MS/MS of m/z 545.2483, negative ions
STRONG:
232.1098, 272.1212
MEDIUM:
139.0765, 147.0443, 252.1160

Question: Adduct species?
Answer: [2M-H]-
Question: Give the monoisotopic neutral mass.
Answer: 273.1289
Question: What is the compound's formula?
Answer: C12H17F2N3O2
Question: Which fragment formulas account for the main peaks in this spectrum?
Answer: 272.1212 C12H16F2N3O2-
Question: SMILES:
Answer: Cc1[nH]nc(C(F)F)c1NC(=O)CC1CCOCC1
Question: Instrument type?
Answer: Bruker timsTOF Pro 2
Question: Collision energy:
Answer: stepped 20/40/60 eV
Question: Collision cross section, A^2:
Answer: 222.5
